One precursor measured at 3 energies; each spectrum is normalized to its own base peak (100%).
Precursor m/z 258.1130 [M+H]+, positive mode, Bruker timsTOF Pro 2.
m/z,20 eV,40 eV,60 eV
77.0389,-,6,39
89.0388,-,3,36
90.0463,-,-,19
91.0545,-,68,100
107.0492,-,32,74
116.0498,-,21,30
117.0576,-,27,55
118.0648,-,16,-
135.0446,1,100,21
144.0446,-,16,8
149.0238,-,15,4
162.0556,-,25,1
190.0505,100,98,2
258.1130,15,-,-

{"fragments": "190.0505 C10H8NO3+; 162.0556 C9H8NO2+; 144.0446 C9H6NO+; 118.0648 C8H8N+; 117.0576 C8H7N+; 116.0498 C8H6N+; 107.0492 C7H7O+; 89.0388 C7H5+", "formula": "C15H15NO3", "smiles": "CC1(OC(=O)c2ccc(-c3cnco3)cc2)CCC1", "name": "1-methylcyclobutyl 4-(1,3-oxazol-5-yl)benzoate"}
